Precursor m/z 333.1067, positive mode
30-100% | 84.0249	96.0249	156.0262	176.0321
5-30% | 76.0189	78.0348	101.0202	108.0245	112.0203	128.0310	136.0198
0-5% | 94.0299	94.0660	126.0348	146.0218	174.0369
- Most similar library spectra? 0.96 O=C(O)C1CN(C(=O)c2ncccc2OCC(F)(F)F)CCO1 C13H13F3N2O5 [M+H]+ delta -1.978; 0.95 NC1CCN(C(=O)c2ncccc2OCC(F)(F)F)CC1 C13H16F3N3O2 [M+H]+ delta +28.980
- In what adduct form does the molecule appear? [M+H]+
- Possible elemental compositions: C14H15F3N2O4 (+3.1 ppm), C18H18FO3P (+5.0 ppm), C22H17ClO (+7.9 ppm); 81 CHNOPSFCl formulas within 10 ppm
- Suggest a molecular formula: C14H15F3N2O4
- Key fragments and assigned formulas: 176.0321 C7H5F3NO+; 136.0198 C7H3FNO+; 128.0310 C6H4F2N+
- What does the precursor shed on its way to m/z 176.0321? C7H11NO3
- Candidate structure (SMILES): O=C(O)C1CCN(C(=O)c2ncccc2OCC(F)(F)F)CC1
- Instrument: Bruker timsTOF Pro 2
- Collision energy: 60 eV
- CCS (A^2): 165.7
